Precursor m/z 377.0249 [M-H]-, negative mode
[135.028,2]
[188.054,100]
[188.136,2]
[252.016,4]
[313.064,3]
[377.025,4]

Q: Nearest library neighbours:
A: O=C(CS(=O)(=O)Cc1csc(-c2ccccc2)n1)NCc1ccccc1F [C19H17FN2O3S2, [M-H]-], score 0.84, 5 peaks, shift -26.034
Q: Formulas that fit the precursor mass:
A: C14H13F3N2O3S2 (+0.5 ppm), C16H14ClF3O3S (+4.6 ppm), C12H7FN8O4S (+7.1 ppm); 204 CHNOPSFCl formulas within 10 ppm
Q: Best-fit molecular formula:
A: C14H13F3N2O3S2
Q: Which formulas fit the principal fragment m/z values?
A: 252.016 C11H10NO2S2-
Q: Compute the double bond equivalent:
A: 8
Q: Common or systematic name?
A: 2-[(2-phenyl-1,3-thiazol-4-yl)methanesulfonyl]-N-(2,2,2-trifluoroethyl)acetamide
Q: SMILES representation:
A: c1cccc(-c2nc(CS(=O)(=O)CC(=O)NCC(F)(F)F)cs2)c1
Q: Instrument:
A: Bruker timsTOF Pro 2
Q: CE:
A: 20 eV
Q: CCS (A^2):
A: 183.1
